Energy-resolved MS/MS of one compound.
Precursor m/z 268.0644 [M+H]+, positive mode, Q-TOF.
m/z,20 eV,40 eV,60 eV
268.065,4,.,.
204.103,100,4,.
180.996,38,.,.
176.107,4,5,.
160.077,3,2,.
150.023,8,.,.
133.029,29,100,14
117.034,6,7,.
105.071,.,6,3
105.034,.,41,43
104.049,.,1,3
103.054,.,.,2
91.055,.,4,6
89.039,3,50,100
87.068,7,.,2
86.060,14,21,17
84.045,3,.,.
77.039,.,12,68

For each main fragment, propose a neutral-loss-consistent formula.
180.996 C8H5O3S+, 89.039 C7H5+, 86.060 C4H8NO+, 77.039 C6H5+
Which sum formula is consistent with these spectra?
C12H13NO4S
What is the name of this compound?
4-(1-benzofuran-2-sulfonyl)morpholine
Predicted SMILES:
O=S(=O)(c1cc2ccccc2o1)N1CCOCC1
